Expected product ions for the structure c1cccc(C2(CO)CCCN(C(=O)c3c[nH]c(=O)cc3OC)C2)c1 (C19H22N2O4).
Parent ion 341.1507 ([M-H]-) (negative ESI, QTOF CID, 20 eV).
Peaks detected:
311.1403:100[C18H19N2O3-] 341.1513:79[C19H21N2O4-] 94.0304:16[C5H4NO-] 124.0400:14[C6H6NO2-]
Collision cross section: 188.0
